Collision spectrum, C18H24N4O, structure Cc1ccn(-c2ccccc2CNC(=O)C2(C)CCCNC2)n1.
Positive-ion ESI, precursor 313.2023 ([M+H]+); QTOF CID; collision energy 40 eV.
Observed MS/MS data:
strong (>30%): 171.092 [C11H11N2+] 98.097 [C6H12N+]
medium (5-30%): 144.081 [C10H10N+] 70.065 [C4H8N+] 154.066 [C11H8N+] 156.069 [C10H8N2+]
weak (<5%): 130.065 [C9H8N+] 188.119 [C11H14N3+]
